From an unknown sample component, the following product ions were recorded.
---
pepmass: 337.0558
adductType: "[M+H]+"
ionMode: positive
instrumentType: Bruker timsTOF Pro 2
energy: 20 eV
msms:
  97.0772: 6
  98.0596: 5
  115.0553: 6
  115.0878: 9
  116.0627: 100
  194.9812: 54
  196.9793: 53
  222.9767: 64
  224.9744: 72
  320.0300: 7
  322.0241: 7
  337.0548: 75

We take [M+H]+, so the intact neutral weighs 337.0558 - 1.0073 = 336.0485 Da.
Allowing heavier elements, C15H17BrN2O2 fits at +3.5 ppm (RDBE 8).
Annotated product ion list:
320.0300 C15H15BrNO2+, loss of ammonia (H3N)
222.9767 C10H8BrO+, loss of C5H10N2O
194.9812 C9H8Br+, loss of C6H10N2O2
116.0627 C9H8+, loss of C6H10BrN2O2
115.0878 C5H11N2O+, loss of C10H7BrO
Fragment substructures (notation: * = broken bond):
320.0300 *C(=O)C1CCN(C(=O)C2(c3cccc(Br)c3)CC2)C1
222.9767 *C(=O)C1(c2cccc(Br)c2)CC1
194.9812 *C1(c2cccc(Br)c2)CC1
116.0627 *c1cccc(C2(*)CC2)c1
Structure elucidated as NC(=O)C1CCN(C(=O)C2(c3cccc(Br)c3)CC2)C1; its formula is C15H17BrN2O2.
